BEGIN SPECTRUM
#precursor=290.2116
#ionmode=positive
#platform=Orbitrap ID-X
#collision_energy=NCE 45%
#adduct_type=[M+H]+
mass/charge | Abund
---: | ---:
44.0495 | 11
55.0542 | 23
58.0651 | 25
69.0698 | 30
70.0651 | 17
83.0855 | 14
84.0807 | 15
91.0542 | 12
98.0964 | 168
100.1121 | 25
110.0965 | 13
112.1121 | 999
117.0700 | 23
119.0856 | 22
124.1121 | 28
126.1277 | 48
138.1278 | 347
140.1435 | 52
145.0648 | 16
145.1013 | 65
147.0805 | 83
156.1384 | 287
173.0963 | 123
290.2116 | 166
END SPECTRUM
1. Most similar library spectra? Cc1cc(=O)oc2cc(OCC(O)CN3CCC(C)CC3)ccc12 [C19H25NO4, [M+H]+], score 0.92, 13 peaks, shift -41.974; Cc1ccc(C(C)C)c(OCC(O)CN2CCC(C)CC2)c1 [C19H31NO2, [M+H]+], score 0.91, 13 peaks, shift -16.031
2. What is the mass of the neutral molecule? 289.2042
3. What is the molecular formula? C18H27NO2
4. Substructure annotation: alcohol; tertiary amine; benzene ring; piperidine
5. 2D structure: CC1CCCN(CC(O)COc2ccc3c(c2)CCC3)C1
